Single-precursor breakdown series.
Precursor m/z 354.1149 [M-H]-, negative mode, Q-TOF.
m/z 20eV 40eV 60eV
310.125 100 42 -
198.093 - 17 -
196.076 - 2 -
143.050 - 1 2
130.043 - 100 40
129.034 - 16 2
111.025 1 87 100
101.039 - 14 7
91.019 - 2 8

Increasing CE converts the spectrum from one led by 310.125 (C19H17FNO2-) to one led by 111.025 (C6H4FO-).
Base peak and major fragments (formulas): 310.125 C19H17FNO2-, 198.093 C13H12NO-, 130.043 C9H6O-, 129.034 C9H5O-, 111.025 C6H4FO-, 101.039 C8H5-
Formula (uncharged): C20H18FNO4
Suggested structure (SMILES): O=C(O)c1cc2cc(CN3CCC(Oc4cccc(F)c4)C3)ccc2o1
